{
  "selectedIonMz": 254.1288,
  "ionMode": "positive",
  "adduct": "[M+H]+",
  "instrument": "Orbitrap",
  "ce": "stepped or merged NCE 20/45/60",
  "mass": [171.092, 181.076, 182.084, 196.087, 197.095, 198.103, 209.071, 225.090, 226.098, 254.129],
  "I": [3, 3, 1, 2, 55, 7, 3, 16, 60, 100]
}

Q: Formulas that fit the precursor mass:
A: C15H15N3O (0.0 ppm), C7H17ClFN7 (-1.1 ppm), C12H16FN3O2 (-4.5 ppm); 4 CHNOPSFCl formulas within 5 ppm
Q: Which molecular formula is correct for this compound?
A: C15H15N3O
Q: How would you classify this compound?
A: Benzoquinolines
Q: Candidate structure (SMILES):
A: CCOc1ccc2nc3cc(N)ccc3c(N)c2c1
Q: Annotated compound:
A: Ethacridine
